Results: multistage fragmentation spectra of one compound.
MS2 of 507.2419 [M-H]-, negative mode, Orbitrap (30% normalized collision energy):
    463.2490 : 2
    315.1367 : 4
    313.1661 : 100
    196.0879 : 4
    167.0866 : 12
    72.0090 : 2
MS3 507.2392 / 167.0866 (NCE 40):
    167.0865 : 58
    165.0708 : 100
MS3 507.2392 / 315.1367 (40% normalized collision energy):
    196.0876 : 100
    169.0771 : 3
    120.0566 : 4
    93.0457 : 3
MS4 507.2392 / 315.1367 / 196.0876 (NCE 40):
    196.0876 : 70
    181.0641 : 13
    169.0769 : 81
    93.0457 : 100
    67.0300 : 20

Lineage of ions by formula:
C31H31N4O3-, minus C18H20N4O3 gives C13H11-
{"formula": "C31H32N4O3", "class": "Benzenoids > Benzene and substituted derivatives > Diphenylmethanes", "smiles": "Cc1cc(Cn2cnc3c2CC(C(=O)O)N(C(=O)C(c2ccccc2)c2ccccc2)C3)ccc1N(C)C"}
